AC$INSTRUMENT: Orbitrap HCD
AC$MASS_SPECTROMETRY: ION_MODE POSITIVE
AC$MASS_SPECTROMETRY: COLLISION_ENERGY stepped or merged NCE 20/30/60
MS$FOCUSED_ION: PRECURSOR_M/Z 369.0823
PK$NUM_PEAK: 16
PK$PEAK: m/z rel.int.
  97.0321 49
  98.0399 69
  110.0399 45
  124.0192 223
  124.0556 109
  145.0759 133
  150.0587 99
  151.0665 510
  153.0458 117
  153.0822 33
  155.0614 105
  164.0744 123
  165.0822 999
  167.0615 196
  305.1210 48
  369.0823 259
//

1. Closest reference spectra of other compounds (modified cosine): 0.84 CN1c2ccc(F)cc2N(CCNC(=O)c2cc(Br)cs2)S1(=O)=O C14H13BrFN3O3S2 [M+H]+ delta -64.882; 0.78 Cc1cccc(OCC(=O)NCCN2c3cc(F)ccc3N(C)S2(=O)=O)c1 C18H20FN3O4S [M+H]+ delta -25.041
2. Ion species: [M+H]+
3. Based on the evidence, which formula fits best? C15H14F2N4O3S
4. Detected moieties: amide, aniline nitrogen, sulfonamide, benzene ring, pyridine, aryl fluoride
5. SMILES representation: CN1c2ccc(F)cc2N(CCNC(=O)c2ccncc2F)S1(=O)=O
